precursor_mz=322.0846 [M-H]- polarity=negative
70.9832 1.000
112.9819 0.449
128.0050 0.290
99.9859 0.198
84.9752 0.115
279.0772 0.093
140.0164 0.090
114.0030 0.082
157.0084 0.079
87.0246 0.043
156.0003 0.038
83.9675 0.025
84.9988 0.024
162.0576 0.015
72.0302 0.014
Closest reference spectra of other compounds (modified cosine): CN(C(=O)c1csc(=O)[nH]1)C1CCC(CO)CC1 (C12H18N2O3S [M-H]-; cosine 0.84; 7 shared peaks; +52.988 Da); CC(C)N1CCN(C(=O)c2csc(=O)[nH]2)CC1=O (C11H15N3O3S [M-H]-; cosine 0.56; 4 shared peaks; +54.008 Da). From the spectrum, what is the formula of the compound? C12H16F3N3O2S. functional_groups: amide, tertiary amine, piperidine, thiazole, trifluoromethyl. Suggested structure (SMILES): CN(C(=O)c1csc(=O)[nH]1)C1CCN(CC(F)(F)F)CC1. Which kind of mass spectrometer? Bruker timsTOF Pro 2. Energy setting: 60 eV. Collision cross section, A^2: 173.3.
